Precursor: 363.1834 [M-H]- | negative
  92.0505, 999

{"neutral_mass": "364.1899", "candidate_formulas": "C12H26FN8O2P (+1.8 ppm), C21H24N4O2 (+2.1 ppm), C16H25ClN8 (+4.4 ppm), C26H24N2 (-9.0 ppm); 50 CHNOPSFCl formulas within 10 ppm", "formula": "C21H24N4O2", "precursor_ion": "C21H23N4O2-", "groups": "amide; secondary amine; benzene ring", "name": "2-({[3-(4-ethylphenyl)-1,2,4-oxadiazol-5-yl]methyl}amino)-2-methyl-N-phenylpropanamide", "smiles": "CCc1ccc(-c2noc(CNC(C)(C)C(=O)Nc3ccccc3)n2)cc1", "instrument": "Bruker timsTOF Pro 2", "collision_energy": "60 eV", "ccs": "204.2"}
